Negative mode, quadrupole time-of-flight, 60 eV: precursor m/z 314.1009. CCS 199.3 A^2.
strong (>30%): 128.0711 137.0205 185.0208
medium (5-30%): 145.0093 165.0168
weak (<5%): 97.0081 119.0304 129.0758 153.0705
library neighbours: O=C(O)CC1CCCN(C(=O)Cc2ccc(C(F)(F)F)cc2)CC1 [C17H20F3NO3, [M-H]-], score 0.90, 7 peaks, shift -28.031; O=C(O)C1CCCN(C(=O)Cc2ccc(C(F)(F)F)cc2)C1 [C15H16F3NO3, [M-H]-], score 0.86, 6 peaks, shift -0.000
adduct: [M-H]-
candidate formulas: C15H16F3NO3 (-0.2 ppm), C18H18FNOS (-3.6 ppm), C12H18ClN5O3 (-5.2 ppm); 46 CHNOPSFCl formulas within 10 ppm
formula: C15H16F3NO3
precursor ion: C15H15F3NO3-
fragments: 145.0093 C9H2FO-; 137.0205 C8H3F2-; 128.0711 C6H10NO2-
groups: carboxylic acid; amide; benzene ring; piperidine; trifluoromethyl
smiles: O=C(O)C1CCN(C(=O)Cc2ccc(C(F)(F)F)cc2)CC1
